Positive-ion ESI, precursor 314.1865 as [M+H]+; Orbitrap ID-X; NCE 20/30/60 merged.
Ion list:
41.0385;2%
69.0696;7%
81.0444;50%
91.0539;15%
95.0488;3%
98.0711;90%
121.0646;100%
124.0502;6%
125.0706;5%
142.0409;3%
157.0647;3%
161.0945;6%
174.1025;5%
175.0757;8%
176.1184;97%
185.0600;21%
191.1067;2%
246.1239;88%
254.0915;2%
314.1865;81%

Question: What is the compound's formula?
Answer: C18H23N3O2
Question: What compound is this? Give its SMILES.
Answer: c1ccc(OC)cc1CC(=O)Nc1cnn(C2CCCC2)c1C
